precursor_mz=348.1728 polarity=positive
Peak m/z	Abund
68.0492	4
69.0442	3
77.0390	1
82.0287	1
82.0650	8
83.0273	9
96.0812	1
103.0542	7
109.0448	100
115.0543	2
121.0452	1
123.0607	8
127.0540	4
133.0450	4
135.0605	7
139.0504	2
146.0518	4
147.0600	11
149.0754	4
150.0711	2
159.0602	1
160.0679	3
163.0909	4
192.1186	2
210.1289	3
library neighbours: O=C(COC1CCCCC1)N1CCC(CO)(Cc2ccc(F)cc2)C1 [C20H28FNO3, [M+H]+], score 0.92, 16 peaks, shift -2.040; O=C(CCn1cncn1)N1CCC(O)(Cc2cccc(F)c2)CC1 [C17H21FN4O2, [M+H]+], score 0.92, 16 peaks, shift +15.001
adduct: [M+H]+
formula: C18H22FN3O3
precursor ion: C18H23FN3O3+
fragments: 147.0600 C10H8F+; 123.0607 C8H8F+; 109.0448 C7H6F+; 103.0542 C8H7+; 82.0650 C5H8N+
diagnostic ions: 109.0448 = fluorobenzyl
smiles: C(c1ccc(F)cc1)C1(CO)CCN(C(=O)CCc2nc(C)no2)C1
instrument: Bruker timsTOF Pro 2
collision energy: 60 eV
ccs: 179.6
